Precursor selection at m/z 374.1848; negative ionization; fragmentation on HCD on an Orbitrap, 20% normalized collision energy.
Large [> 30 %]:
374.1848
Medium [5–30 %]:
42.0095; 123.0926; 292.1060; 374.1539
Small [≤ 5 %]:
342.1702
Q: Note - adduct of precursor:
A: [M-H]-
Q: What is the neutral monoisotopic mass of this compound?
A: 375.1907
Q: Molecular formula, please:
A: C18H25N5O4
Q: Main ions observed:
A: 292.1060 C12H14N5O4-
Q: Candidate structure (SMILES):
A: COc1cc(C(=O)NCc2nnnn2C2CCCCC2)cc(OC)c1OC
